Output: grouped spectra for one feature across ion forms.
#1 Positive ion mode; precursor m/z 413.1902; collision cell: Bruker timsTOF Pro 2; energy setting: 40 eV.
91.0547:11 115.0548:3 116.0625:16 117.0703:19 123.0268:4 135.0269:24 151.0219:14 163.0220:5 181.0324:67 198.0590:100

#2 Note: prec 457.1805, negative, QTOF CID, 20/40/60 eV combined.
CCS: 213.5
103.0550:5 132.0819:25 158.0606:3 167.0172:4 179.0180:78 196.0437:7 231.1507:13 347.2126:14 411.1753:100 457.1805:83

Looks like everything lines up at 412.1829 from 413.1902 as [M+H]+; 412.1823 from 457.1805 as [M+HCOO]- neutral.
formula	C23H28N2O3S
fragments	from the [M+HCOO]- precursor, 411.1753 C23H27N2O3S-; 347.2126 C23H27N2O-; 231.1507 C14H19N2O-; 179.0180 C9H7O2S-; 132.0819 C9H10N-
name	3-[(1,1-dioxo-2,3-dihydro-1lambda6-benzothiophen-3-yl)methyl]-1-(4-phenylcycloheptyl)urea
smiles	O=C(NCC1CS(=O)(=O)c2ccccc21)NC1CCCC(c2ccccc2)CC1
